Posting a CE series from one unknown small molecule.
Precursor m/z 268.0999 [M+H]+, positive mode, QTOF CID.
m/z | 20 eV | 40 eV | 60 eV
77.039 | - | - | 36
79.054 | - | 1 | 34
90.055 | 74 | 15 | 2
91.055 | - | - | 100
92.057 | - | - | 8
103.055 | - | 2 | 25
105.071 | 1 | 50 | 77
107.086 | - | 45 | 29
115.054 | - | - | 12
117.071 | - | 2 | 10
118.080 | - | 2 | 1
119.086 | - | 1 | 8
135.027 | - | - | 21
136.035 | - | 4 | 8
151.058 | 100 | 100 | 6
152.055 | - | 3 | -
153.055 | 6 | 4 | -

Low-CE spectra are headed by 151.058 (C9H11S+); high-CE spectra are headed by 91.055 (C7H7+).
- Provide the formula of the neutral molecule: C13H17NO3S
- Which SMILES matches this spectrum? Cc1ccc(SCC(=O)NC(C)C(=O)O)c(C)c1
- Compound: (2R)-2-{2-[(2,4-dimethylphenyl)sulfanyl]acetamido}propanoic acid
